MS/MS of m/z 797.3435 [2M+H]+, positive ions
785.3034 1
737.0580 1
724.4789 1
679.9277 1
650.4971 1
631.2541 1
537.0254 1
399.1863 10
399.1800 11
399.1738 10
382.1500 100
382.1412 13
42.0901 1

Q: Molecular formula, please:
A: C17H21F3N6O2
Q: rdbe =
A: 9
Q: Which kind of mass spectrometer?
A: Bruker timsTOF Pro 2
Q: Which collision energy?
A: 40 eV
Q: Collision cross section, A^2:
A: 281.2
